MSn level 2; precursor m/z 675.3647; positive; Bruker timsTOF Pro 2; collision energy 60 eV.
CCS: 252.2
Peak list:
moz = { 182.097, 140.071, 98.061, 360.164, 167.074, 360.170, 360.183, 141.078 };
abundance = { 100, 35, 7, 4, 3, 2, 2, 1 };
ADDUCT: [2M+H]+
FORMULA: C20H23N3O2
PRECURSOR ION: C40H47N6O4+
SMILES: CC(NC(=O)CCN1CCCC1=O)c1ccc(-c2cccnc2)cc1
